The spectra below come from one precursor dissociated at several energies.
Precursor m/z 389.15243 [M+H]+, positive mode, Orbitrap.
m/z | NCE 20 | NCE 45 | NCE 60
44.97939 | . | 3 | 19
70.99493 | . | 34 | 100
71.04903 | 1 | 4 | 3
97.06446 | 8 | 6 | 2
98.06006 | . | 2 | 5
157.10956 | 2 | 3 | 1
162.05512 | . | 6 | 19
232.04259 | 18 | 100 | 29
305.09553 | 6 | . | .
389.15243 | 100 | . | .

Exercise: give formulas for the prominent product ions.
232.04259 C12H10NO2S+
Molecular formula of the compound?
C20H24N2O4S
Identify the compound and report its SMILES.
COC(=O)c1ccc(-c2nc(CN3CCOC(C4CCCO4)C3)cs2)cc1
